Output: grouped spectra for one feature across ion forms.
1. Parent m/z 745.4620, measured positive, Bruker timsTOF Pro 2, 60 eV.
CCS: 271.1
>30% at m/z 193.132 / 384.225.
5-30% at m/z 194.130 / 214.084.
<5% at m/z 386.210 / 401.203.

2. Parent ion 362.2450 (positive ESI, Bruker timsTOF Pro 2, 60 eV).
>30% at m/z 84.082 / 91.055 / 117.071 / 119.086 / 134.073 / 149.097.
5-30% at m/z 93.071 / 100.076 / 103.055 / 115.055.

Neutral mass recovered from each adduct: 361.2364 from 745.4620 as [2M+Na]+, 361.2377 from 362.2450 as [M+H]+.
{"formula": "C20H31N3O3", "fragments": "from the [2M+Na]+ precursor, 384.225 C20H31N3NaO3+; 214.084 C11H13NNaO2+; 194.130 C10H16N3O+; 193.132 C9H18N2NaO+", "smiles": "COc1ccc(C)cc1CCNC(=O)N1CCCC1CN1CCOCC1"}
